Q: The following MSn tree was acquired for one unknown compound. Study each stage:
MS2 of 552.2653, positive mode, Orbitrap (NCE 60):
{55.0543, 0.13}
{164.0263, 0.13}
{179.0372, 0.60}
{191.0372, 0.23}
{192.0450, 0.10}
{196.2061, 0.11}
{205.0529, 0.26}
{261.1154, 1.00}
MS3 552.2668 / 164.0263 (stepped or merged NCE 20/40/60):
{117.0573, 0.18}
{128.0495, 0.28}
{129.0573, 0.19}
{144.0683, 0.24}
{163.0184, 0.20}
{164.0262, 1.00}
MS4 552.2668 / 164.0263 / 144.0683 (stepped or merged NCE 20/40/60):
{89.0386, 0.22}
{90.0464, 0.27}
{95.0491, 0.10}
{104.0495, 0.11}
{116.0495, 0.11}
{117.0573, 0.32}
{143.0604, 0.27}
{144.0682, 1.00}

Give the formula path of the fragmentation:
C31H40Cl2N5+, minus C22H33ClN4 gives C9H7ClN+
- Adduct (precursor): [M+H]+
- Determine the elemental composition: C31H39Cl2N5
- Candidate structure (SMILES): c1cc(Cl)cc2nccc(NCCCCCCN(C)CCCCCCNc3ccnc4cc(Cl)ccc34)c12
